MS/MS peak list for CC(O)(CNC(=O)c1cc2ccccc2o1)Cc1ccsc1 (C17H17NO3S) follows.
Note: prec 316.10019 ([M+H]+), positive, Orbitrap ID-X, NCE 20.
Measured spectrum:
• peak 137.04182 / 1.000 [C8H9S+]
• peak 145.02830 / 0.155 [C9H5O2+]
• peak 174.05499 / 0.289 [C10H8NO2+]
• peak 298.08978 / 0.287 [C17H16NO2S+]
